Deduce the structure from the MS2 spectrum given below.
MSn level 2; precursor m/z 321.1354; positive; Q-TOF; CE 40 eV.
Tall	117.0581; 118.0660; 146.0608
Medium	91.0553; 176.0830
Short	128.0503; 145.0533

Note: [M+H]+ assumed; M = 321.1354 - 1.0073 = 320.1281 Da.
My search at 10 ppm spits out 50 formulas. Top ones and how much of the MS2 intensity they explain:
C11H16N10S +0.3 ppm, 100%
C15H17FN4O3 -1.1 ppm, 100%
C18H16N4O2 +2.5 ppm, 100%
C16H21N2O3P -2.7 ppm, 100%
C13H17ClN8 +5.2 ppm, 100%
Tie-break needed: C18H16N4O2 = C11H16N10S on fragment coverage. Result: C18H16N4O2 (+2.5 ppm, RDBE 13).
Can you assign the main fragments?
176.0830 C9H10N3O+, loss of C9H7NO
146.0608 C9H8NO+, loss of C9H9N3O
118.0660 C8H8N+, loss of C10H9N3O2
117.0581 C8H7N+, loss of C10H10N3O2
Fragment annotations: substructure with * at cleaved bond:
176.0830 *Oc1ccc(-c2ncn(C)n2)cc1
146.0608 *C(=O)c1cccnc1C1CC1
118.0660 *c1cccnc1C1CC1
117.0581 *c1cccnc1C1CC1
It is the C18H16N4O2 compound drawn as Cn1cnc(-c2ccc(OC(=O)c3cccnc3C3CC3)cc2)n1.
